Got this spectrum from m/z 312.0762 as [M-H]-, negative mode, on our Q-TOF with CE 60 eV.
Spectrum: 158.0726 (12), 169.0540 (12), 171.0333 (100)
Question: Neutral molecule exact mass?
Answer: 313.0829
Question: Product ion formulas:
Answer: 171.0333 C7H8ClN2O-; 158.0726 C9H8N3-
Question: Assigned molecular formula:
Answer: C13H16ClN3O4
Question: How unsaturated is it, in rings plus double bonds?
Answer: 7
Question: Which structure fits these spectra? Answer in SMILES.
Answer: CC(C)c1ncc(Cl)c(C(=O)N2CCOCC2C(=O)O)n1
